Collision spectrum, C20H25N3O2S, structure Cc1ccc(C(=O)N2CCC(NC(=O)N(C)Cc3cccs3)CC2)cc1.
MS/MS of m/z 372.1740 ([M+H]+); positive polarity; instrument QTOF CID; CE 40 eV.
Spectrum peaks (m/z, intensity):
91.055	14	C7H7+
97.011	100	C5H5S+
119.050	58	C8H7O+
245.129	3	C14H17N2O2+
CCS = 189.8
